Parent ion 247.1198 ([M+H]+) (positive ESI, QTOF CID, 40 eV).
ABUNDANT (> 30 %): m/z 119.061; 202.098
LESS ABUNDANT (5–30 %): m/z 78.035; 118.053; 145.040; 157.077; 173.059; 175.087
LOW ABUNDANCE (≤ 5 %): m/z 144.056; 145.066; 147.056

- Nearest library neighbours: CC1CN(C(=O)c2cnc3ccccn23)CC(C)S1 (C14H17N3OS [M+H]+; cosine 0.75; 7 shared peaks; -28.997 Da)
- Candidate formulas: C10H19N2O3P (-3.3 ppm), C12H14N4O2 (+3.4 ppm), C9H18ClF3N2 (+5.9 ppm); 11 CHNOPSFCl formulas within 10 ppm
- What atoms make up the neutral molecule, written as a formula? C12H14N4O2
- Propose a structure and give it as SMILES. CCC(NC(=O)c1cnc2ccccn12)C(N)=O
